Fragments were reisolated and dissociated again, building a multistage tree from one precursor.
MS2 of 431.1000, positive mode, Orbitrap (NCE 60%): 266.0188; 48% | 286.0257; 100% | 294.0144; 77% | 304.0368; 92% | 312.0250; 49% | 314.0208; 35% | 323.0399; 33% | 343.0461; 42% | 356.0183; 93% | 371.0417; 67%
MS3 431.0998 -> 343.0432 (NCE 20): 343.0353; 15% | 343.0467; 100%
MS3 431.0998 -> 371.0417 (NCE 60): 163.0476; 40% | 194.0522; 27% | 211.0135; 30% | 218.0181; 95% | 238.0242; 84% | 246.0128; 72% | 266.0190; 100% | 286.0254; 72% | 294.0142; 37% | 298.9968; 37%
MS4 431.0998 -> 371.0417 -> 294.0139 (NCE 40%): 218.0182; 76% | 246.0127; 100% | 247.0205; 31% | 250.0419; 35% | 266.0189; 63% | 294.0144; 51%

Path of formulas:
C17H18F3N4O4S+ -(C3H8O)-> C14H10F3N4O3S+
adduct: [M+H]+
formula: C17H17F3N4O4S
smiles: Cc1[nH]nc(C(F)(F)F)c1Cc1sc2c(c1C(=O)O)c(=O)n(C)c(=O)n2C(C)C
